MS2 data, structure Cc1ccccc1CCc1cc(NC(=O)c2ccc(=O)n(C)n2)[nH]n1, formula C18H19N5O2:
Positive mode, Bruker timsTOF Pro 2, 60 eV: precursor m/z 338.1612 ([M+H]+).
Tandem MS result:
strong: 80.0133,94.0060,95.0138,105.0705,109.0294,109.0407,137.0358,173.0590
